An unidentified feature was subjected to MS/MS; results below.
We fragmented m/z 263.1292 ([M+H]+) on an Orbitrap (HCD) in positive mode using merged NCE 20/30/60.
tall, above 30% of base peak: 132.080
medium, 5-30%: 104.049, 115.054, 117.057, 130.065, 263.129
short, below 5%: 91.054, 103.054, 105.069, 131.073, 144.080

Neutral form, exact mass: 262.1218
Precursor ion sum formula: C16H15N4+
Which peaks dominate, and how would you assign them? 132.080 C9H10N+, 130.065 C9H8N+, 117.057 C8H7N+, 115.054 C9H7+, 104.049 C7H6N+
Any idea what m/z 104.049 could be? C7H6N+
Determine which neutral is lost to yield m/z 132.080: C7H5N3
Identify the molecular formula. C16H14N4
Rings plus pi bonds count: 12
Functional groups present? aniline nitrogen; nitrile; pyridine
Resolved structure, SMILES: N#Cc1cccc(N2CCC=C(c3ccncc3)C2)n1
